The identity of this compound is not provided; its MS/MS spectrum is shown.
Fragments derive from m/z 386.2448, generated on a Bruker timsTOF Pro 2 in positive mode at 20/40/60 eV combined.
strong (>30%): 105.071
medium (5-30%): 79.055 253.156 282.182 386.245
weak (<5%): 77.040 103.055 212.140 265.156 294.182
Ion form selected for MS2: [M+H]+
Determine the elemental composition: C22H31N3O3
Give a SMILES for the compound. Cc1ccc(CN2CC(C(=O)N3CCC(NC(=O)C(C)C)CC3)CC2=O)cc1
